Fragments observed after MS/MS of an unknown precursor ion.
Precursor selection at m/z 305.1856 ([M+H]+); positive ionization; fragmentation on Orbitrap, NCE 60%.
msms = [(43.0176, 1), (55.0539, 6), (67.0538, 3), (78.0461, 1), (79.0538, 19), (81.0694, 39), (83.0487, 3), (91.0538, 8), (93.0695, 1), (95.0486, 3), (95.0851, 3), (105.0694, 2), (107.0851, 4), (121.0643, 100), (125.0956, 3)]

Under [M+H]+, neutral M equals 305.1856 - 1.0073 = 304.1783 Da.
Of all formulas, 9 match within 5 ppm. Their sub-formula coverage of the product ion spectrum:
C17H24N2O3 -1.2 ppm, 100%
C11H25N6O2P +2.2 ppm, 100%
C10H24N8OS -3.5 ppm, 100%
C10H21FN8O2 +3.9 ppm, 100%
Tied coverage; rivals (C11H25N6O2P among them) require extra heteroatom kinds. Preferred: C17H24N2O3, -1.2 ppm, RDBE 7.
Fragment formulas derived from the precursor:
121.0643 C8H9O+, loss of C9H16N2O2; methoxybenzyl
91.0538 C7H7+, loss of C10H18N2O3; benzyl/tropylium
81.0694 C6H9+, loss of C11H16N2O3
79.0538 C6H7+, loss of C11H18N2O3
55.0539 C4H7+, loss of C13H18N2O3
Explained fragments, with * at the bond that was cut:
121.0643 *Cc1ccc(OC)cc1
91.0538 *Cc1ccc(*)cc1
79.0538 *c1ccc(*)cc1
Verdict: COc1ccc(CNC(=O)NC2CCC23CCOCC3)cc1 (formula C17H24N2O3).
